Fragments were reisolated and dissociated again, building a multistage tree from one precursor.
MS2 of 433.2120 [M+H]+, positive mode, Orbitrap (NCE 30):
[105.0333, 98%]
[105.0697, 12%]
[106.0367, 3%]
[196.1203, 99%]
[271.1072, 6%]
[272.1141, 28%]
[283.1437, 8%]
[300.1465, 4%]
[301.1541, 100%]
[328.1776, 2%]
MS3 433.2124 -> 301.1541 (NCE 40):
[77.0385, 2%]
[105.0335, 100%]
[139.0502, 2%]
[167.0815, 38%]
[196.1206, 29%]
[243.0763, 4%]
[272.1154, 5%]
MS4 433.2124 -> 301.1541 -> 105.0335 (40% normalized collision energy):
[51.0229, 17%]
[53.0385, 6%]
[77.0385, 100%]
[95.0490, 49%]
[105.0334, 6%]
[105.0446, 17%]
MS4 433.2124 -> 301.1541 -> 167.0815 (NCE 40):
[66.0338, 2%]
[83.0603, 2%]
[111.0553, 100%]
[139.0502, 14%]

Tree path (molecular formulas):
C26H29N2O4+ -(C9H8O)-> C17H21N2O3+ -(C10H16N2O2)-> C7H5O+
{"formula": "C26H28N2O4", "smiles": "CCOc1cc(NC(=O)c2ccccc2)c(OCC)cc1NC(=O)CCc1ccccc1"}
